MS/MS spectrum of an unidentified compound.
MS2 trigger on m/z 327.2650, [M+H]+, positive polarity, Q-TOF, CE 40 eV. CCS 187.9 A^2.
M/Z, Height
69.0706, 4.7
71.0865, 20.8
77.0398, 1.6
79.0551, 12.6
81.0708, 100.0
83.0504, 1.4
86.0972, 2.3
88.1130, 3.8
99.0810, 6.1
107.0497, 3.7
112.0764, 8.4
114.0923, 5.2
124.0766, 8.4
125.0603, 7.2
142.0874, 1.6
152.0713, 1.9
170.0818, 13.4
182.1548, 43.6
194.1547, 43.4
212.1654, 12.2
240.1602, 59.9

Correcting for [M+H]+, the parent compound comes out at 327.2650 - 1.0073 = 326.2577 Da.
With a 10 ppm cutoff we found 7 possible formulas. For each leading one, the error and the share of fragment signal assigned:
C18H34N2O3 +2.4 ppm, 98%
C16H31FN6 -5.2 ppm, 52%
C11H31FN8O2 +7.1 ppm, 36%
C23H34O -9.9 ppm, 41%
The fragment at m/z 182.1548 argues against C16H31FN6, since only C18H34N2O3 gives a fit, namely C11H20NO+.
Of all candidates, C18H34N2O3 explains the product ions best (+2.4 ppm, RDBE 3).
So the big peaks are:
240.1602 C13H22NO3+, loss of C5H13N
212.1654 C12H22NO2+, loss of C6H13NO
194.1547 C12H20NO+, loss of C6H15NO2
182.1548 C11H20NO+, loss of C7H15NO2
170.0818 C8H12NO3+, loss of C10H23N
112.0764 C6H10NO+, loss of C12H25NO2
81.0708 C6H9+, loss of C12H26N2O3
79.0551 C6H7+, loss of C12H28N2O3
71.0865 C5H11+, loss of C13H24N2O3
What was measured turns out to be CC(C)(C)CNC(=O)CC1(C(=O)NCC(C)(C)C)CCOCC1, i.e. C18H34N2O3.
